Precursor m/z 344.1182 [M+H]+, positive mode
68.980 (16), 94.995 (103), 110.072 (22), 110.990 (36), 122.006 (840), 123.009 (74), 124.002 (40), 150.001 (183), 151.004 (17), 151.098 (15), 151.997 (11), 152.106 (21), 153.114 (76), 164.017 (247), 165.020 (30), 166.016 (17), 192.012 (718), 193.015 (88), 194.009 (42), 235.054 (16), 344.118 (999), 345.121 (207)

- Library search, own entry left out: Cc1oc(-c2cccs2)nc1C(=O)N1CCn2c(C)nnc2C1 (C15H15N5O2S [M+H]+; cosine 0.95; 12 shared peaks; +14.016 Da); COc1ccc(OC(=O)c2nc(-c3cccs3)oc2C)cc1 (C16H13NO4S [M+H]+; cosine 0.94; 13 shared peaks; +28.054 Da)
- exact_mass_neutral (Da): 343.1103
- Provide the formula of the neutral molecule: C16H17N5O2S
- For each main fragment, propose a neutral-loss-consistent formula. 192.012 C9H6NO2S+; 164.017 C8H6NOS+; 153.114 C7H13N4+; 150.001 C7H4NOS+; 122.006 C6H4NS+
- SMILES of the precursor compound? CCc1nnc2n1CCN(C(=O)c1nc(-c3cccs3)oc1C)C2
- Which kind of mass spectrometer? Bruker timsTOF Pro 2
- Collision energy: stepped 20/40/60 eV
- Collision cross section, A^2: 184.7
